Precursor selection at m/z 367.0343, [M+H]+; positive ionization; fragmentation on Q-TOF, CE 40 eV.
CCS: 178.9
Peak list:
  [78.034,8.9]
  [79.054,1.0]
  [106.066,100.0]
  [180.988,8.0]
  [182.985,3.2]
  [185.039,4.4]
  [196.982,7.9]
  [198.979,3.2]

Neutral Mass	366.0263
Formula	C16H15ClN2O2S2
Fragments	180.988 C9H6ClS+, 106.066 C7H8N+, 78.034 C5H4N+
Smiles	Cc1sc2ccc(Cl)cc2c1S(=O)(=O)NC(C)c1ccccn1
